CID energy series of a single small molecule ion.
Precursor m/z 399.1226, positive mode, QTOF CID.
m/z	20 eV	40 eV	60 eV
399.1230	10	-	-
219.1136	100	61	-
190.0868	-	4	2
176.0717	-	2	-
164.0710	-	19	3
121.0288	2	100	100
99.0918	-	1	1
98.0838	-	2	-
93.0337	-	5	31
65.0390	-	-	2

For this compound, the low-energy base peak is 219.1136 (C12H15N2O2+) and the high-energy base peak is 121.0288 (C7H5O2+).
{"adduct": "[M+H]+", "fragments": "219.1136 C12H15N2O2+, 164.0710 C9H10NO2+, 121.0288 C7H5O2+, 93.0337 C6H5O+", "formula": "C20H19ClN4O3", "smiles": "O=C(c1cccc(O)c1)N1CCN(Cc2nnc(-c3ccccc3Cl)o2)CC1", "name": "3-(4-{[5-(2-chlorophenyl)-1,3,4-oxadiazol-2-yl]methyl}piperazine-1-carbonyl)phenol"}
